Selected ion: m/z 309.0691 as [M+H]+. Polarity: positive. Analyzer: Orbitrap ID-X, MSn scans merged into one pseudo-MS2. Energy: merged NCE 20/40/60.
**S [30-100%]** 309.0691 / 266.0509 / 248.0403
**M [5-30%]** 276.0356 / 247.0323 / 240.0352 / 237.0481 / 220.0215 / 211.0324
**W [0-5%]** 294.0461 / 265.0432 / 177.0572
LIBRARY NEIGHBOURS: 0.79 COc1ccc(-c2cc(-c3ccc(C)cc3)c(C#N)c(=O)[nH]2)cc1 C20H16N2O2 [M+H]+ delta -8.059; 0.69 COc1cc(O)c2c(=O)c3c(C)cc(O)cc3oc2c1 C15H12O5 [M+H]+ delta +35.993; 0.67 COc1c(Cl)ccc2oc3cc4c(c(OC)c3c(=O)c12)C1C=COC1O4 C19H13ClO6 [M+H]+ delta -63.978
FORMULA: C17H12N2O2S
SMILES: c1ccc(-c2cc(-c3cccs3)c(C#N)c(=O)[nH]2)cc1OC
